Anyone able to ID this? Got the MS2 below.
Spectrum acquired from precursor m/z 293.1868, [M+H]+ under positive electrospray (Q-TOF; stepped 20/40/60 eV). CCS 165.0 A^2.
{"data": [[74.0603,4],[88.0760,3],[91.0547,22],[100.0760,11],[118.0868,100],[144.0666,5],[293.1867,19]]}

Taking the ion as [M+H]+, the neutral mass is 293.1868 - 1.0073 = 292.1795 Da.
Entry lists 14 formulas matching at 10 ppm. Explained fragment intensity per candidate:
C13H25FN2O4 -1.1 ppm, 85%
C16H24N2O3 +2.8 ppm, 100%
C10H25N6O2P +6.4 ppm, 85%
C9H21FN8O2 +8.1 ppm, 85%
C13H28N2O3S -8.7 ppm, 85%
best_formula=C16H24N2O3 ppm_error=+2.8 rdbe=6
Can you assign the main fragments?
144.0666 C6H10NO3+, loss of C10H15N
118.0868 C5H12NO2+, loss of C11H13NO
100.0760 C5H10NO+, loss of C11H15NO2; methylene-morpholinium
91.0547 C7H7+, loss of C9H18N2O3; benzyl/tropylium
74.0603 C3H8NO+, loss of C13H17NO2
Fragments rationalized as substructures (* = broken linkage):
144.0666 *C(=O)N1CCOC(CO)C1
118.0868 *N1CCOC(CO)C1
91.0547 *C(*)c1ccccc1
All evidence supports C16H24N2O3 with the connectivity CCC(CNC(=O)N1CCOC(CO)C1)c1ccccc1.
Heads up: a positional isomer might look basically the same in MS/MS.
